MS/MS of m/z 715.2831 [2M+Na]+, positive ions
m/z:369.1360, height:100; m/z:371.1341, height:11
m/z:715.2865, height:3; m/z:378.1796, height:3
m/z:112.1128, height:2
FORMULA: C17H22N4O2S
GROUPS: amide, thiazole
SMILES: CC(=O)NC1(c2noc(-c3scnc3C3CC3)n2)CCCCCC1
INSTRUMENT: Bruker timsTOF Pro 2
COLLISION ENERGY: stepped 20/40/60 eV
CCS: 263.1
